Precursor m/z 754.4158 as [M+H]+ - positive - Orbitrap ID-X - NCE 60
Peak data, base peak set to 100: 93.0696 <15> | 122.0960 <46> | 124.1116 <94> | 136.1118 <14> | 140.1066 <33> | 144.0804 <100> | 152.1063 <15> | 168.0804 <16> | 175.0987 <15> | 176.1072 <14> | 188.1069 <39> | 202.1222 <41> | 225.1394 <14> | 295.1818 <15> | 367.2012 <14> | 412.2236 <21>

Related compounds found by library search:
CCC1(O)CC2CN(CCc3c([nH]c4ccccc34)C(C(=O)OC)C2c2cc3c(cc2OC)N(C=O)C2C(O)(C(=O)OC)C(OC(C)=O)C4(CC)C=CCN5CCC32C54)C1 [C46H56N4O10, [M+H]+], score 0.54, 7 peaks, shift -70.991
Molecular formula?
C43H55N5O7
Assigned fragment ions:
202.1222 C13H16NO+; 124.1116 C8H14N+; 122.0960 C8H12N+
Class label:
Alkaloids and derivatives / Vinca alkaloids
NP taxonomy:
Alkaloids / Tryptophan alkaloids
Anyone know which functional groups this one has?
ester; amide; alcohol; methoxy; tertiary amine; aniline nitrogen; benzene ring
Report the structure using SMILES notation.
C1(O)(C(N)=O)C(O)C2(CC)C=CCN3CCC4(c5cc(C6(C(=O)OC)CC7CN(CCc8c6[nH]c6ccccc86)CC(O)(CC)C7)c(OC)cc5N(C)C14)C32
Name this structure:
Desacetylvinblastine amide
Natural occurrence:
Catharanthus roseus
